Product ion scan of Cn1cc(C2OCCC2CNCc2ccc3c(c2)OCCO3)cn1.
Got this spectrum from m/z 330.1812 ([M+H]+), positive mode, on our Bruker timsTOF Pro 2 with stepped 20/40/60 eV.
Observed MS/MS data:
up to 5%: [70.065 [C4H8N+] / 91.053 / 93.072 [C7H9+] / 98.095 / 120.057 / 131.050 [C9H7O+] / 210.162 / 246.113 / 259.118 / 301.148 [C16H19N3O3+] / 301.158 [C17H21N2O3+]]
5 to 30%: [123.045 [C7H7O2+] / 178.089 [C10H12NO2+]]
over 30%: [149.060 [C9H9O2+]]
Ion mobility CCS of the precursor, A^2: 175.7
